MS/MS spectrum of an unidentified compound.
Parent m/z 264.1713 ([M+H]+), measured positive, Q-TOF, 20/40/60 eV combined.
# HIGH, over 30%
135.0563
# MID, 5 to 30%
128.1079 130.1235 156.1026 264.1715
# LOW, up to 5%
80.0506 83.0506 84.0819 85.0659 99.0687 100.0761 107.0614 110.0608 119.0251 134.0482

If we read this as [M+H]+, the neutral should be 264.1713 - 1.0073 = 263.1640 Da.
Even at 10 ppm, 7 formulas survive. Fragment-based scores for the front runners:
C14H21N3O2 +2.5 ppm, 100%
C9H22ClN7 +5.7 ppm, 64%
C7H18FN9O +8.3 ppm, 38%
m/z 130.1235 -> C7H16NO+ (from C14H21N3O2); no match within C9H22ClN7.
Top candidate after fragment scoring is C14H21N3O2 at +2.5 ppm with RDBE 6.
Candidate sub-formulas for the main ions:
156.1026 C8H14NO2+, loss of C6H8N2
135.0563 C7H7N2O+, loss of C7H15NO
130.1235 C7H16NO+, loss of C7H6N2O
128.1079 C7H14NO+, loss of C7H8N2O
83.0506 C5H7O+, loss of C9H15N3O
Result: 3-ethyl-1-(2-methylpyridin-4-yl)-3-[(oxolan-2-yl)methyl]urea | C14H21N3O2 | C(C1CCCO1)N(CC)C(=O)Nc1ccnc(C)c1
